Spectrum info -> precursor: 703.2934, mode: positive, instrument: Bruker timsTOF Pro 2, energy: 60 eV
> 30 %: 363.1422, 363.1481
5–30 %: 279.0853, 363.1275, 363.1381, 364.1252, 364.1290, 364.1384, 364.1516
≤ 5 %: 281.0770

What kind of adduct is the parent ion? [2M+Na]+
Formula: C18H20N4O3
Output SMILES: CN(Cc1nc2ccccc2c(=O)[nH]1)C(=O)C1CC(=O)N(C2CC2)C1
